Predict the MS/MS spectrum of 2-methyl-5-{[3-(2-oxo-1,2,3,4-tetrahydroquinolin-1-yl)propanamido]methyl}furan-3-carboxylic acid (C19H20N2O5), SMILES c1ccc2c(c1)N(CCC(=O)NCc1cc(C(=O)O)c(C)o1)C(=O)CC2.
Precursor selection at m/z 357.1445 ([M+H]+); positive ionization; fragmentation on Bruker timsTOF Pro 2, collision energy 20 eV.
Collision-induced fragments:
139.040 <54> (C7H7O3+);
160.076 <28> (C10H10NO+);
192.067 <3> (C10H10NO3+);
202.087 <100> (C12H12NO2+);
219.113 <7> (C12H15N2O2+);
339.134 <13> (C19H19N2O4+);
357.145 <6> (C19H21N2O5+)
Collision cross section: 189.3
